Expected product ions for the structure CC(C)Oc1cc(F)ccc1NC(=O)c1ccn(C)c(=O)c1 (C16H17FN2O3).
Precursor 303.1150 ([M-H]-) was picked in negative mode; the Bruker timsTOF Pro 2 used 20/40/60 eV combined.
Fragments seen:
Major, over 30%: m/z 152.015 [C7H3FNO2-], 260.060 [C13H9FN2O3-], 261.068 [C13H10FN2O3-], 303.115 [C16H16FN2O3-]
Moderate, 5 to 30%: m/z 243.058 [C13H8FN2O2-]
Minor, up to 5%: m/z 108.046 [C6H6NO-]
Ion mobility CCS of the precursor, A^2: 172.2
